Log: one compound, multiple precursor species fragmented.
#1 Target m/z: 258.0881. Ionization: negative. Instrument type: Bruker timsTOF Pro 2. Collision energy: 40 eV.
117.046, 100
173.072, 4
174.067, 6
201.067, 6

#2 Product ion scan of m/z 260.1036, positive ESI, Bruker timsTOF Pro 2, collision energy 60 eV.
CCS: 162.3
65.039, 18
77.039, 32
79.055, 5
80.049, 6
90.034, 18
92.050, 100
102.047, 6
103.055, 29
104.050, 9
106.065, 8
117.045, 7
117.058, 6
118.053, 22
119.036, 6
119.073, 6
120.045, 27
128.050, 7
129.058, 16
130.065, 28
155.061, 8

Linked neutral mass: 259.0954 from 258.0881 as [M-H]-; 259.0963 from 260.1036 as [M+H]+
Question: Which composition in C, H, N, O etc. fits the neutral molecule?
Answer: C13H13N3O3
Question: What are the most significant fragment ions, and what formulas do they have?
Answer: from the [M+H]+ precursor, 130.065 C9H8N+, 120.045 C7H6NO+, 118.053 C7H6N2+, 92.050 C6H6N+, 77.039 C6H5+
Question: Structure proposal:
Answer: Cc1nnc(-c2cccc(NC(=O)C3(O)CC3)c2)o1
